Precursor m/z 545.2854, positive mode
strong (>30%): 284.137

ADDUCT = [2M+Na]+
FORMULA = C14H19N3O2
FRAGMENTS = 284.137 C14H19N3NaO2+
INSTRUMENT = Bruker timsTOF Pro 2
COLLISION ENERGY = 40 eV
CCS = 237.4
